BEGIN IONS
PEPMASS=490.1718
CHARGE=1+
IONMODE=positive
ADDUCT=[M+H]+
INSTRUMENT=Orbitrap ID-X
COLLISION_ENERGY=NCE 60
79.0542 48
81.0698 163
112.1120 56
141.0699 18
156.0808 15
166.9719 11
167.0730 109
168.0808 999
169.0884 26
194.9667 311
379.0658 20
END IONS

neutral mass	489.1642
precursor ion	C28H29ClN3OS+
fragments	194.9667 C9H4ClOS+, 168.0808 C12H10N+, 167.0730 C12H9N+, 112.1120 C7H14N+, 81.0698 C6H9+
formula	C28H28ClN3OS
rdbe	16
class	Pyridines and derivatives / Phenylpyridines
groups	amide; secondary amine; benzene ring; pyridine; thiophene; aryl chloride
smiles	CNC1CCC(N(Cc2cccc(-c3ccncc3)c2)C(=O)c2sc3ccccc3c2Cl)CC1
